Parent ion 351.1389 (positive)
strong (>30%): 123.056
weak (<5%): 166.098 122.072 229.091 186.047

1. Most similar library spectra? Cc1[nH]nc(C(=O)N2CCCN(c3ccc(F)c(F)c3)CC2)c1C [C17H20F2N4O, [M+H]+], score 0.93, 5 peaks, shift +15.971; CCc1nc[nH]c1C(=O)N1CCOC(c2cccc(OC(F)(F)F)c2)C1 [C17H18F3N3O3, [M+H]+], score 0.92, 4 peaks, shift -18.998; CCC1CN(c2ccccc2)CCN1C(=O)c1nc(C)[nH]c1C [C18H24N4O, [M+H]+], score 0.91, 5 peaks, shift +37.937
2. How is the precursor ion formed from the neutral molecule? [M+H]+
3. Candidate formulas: C17H20ClFN4O (+1.9 ppm), C15H19FN6OS (-2.5 ppm), C14H18N6O5 (-6.4 ppm), C14H20F2N2O6 (+7.7 ppm); 80 CHNOPSFCl formulas within 10 ppm
4. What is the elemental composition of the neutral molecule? C17H20ClFN4O
5. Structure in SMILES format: Cc1[nH]nc(C(=O)N2CCN(c3ccc(Cl)c(F)c3)CC2C)c1C
6. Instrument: Bruker timsTOF Pro 2
7. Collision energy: 40 eV
8. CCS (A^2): 185.8
